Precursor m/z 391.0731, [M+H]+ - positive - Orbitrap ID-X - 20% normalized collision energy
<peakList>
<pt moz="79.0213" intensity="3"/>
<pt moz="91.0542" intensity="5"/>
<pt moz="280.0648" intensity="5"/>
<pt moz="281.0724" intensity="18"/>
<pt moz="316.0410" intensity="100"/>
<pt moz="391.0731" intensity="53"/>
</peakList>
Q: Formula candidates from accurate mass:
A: C14H11FN8O3S (-0.2 ppm), C18H16Cl2N4O2 (+2.0 ppm), C14H9ClF2N10 (-2.6 ppm); 104 CHNOPSFCl formulas within 5 ppm
Q: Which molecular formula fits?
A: C18H16Cl2N4O2
Q: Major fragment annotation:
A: 316.0410 C16H12Cl2N3+
Q: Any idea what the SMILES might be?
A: Nc1ccc(-c2cc(Cl)c(Cl)c3[nH]c4c(c23)CN(C(=O)CO)CC4)cn1
